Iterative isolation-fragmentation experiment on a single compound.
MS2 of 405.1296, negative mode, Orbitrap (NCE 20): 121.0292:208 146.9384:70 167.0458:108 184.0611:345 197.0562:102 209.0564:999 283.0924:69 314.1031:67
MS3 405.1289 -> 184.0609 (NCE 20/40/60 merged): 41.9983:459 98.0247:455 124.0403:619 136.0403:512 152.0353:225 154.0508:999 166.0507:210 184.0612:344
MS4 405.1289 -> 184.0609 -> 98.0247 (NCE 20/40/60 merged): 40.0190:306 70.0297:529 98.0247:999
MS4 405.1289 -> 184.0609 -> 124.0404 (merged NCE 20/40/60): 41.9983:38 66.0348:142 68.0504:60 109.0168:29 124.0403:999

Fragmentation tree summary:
C19H21N2O8- -(C11H11NO4)-> C8H10NO4- -(C4H6O2)-> C4H4NO2-
C19H21N2O8- -(C11H11NO4)-> C8H10NO4- -(C2H4O2)-> C6H6NO2-
Adduct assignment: [M-H]-
Determine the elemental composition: C19H22N2O8
Any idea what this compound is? Bicyclomycin benzoate
What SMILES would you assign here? CC(O)(COC(=O)c1ccccc1)C(O)C12NC(=O)C(O)(NC1=O)C(=C)CCO2
